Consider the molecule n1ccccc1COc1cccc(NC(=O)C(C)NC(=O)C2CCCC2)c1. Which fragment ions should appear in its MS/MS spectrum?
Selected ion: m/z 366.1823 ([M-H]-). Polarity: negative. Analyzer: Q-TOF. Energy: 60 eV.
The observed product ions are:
[134.0248,100]
[107.0377,27]
[91.0189,6]
CCS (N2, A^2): 202.0
